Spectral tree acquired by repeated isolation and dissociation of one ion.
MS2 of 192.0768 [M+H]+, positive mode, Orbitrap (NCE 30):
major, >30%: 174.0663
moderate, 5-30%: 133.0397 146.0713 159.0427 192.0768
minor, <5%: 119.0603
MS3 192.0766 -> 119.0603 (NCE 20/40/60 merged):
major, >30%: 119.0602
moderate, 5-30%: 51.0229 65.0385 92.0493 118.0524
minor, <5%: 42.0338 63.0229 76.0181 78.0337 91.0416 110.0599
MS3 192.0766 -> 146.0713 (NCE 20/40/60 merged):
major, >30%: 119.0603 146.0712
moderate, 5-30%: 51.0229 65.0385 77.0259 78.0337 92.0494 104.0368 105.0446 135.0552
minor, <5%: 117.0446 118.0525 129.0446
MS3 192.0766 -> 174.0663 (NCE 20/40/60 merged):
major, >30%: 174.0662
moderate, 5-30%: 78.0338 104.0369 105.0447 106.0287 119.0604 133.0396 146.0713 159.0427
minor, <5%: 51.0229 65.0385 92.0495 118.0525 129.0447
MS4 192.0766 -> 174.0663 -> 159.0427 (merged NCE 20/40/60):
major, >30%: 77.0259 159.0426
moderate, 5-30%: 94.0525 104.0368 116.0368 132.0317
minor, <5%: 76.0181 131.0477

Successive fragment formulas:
C9H10N3O2+ -(CH2O2)-> C8H8N3+
C9H10N3O2+ -(H2O)-> C9H8N3O+ -(CH3)-> C8H5N3O+
- What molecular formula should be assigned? C9H9N3O2
- Annotation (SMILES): c1[nH]cc(C(=O)O)c1-c1cnn(C)c1
- Name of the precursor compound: 4-(1-methyl-1H-pyrazol-4-yl)-1H-pyrrole-3-carboxylic acid
